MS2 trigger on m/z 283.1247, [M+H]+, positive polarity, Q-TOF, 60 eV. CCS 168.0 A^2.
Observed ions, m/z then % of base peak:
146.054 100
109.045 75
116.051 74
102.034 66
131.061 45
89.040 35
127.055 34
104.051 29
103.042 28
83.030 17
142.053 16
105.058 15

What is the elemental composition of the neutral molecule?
C17H15FN2O
Give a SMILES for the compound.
c1cc(C2CC(O)CN2c2ccc(C#N)cc2)ccc1F
